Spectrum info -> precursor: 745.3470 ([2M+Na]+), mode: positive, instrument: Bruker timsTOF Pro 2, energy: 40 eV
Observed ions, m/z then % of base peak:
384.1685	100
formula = C22H23N3O2
